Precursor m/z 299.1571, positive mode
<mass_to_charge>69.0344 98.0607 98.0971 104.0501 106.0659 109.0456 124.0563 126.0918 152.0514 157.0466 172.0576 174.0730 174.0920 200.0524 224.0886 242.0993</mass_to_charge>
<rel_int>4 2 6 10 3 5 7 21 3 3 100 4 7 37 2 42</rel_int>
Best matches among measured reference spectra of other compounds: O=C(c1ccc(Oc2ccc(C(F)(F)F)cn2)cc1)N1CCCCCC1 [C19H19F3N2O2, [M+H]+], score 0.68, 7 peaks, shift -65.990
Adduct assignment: [M+H]+
Elemental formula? C15H20F2N2O2
For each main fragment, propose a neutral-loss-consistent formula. 242.0993 C12H14F2NO2+, 200.0524 C9H8F2NO2+, 172.0576 C8H8F2NO+
Substructure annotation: amide; secondary amine; benzene ring; pyrrolidine
SMILES: CCC1NCCC1C(=O)Nc1ccc(C)c(OC(F)F)c1
Instrument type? Bruker timsTOF Pro 2
Energy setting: 40 eV
Collision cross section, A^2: 167.7
